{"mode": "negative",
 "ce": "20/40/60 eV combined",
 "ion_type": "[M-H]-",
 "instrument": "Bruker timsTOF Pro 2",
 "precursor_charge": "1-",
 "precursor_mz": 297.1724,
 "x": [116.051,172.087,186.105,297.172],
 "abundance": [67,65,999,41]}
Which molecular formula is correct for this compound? C17H22N4O
Which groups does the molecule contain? amide; benzene ring
SMILES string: Cc1cccc(-c2nc(C)nn2CC(=O)NC2CCCC2)c1
